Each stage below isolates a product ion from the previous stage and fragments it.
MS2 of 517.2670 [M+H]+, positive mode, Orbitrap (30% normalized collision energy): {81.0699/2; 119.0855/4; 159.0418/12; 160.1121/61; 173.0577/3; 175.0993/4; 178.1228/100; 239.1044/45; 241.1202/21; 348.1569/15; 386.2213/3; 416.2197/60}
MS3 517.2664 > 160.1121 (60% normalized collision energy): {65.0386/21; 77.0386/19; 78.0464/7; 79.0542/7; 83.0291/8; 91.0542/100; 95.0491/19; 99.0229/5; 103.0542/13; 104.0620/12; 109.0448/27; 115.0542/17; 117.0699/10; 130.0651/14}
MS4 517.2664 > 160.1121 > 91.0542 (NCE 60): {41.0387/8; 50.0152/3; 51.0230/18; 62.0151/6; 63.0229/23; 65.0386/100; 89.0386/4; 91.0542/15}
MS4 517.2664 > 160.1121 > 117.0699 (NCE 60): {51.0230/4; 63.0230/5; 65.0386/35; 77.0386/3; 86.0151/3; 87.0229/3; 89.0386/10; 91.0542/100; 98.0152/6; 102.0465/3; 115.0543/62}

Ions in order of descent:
C29H36F3N2O3+ -(C18H22F3NO3)-> C11H14N+ -(C2H5N)-> C9H9+
Formula:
C29H35F3N2O3
Annotation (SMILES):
C1CCCCC1c1ccc(CON=C(C)c2ccc(CN3CC(C(=O)O)C3)c(CC)c2)cc1C(F)(F)F
Molecule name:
Siponimod
